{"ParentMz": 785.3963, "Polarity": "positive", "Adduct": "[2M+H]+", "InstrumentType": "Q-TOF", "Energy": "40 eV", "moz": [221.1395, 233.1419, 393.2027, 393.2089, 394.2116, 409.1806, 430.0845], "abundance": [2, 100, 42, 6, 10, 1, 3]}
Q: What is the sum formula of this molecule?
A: C21H24N6O2
Q: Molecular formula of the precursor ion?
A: C42H49N12O4+
Q: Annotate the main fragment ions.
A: 393.2027 C21H25N6O2+; 233.1419 C12H17N4O+
Q: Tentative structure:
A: Cc1ccccc1-c1noc(CN2CCN(C(=O)c3cc(C4CC4)[nH]n3)CC2)n1
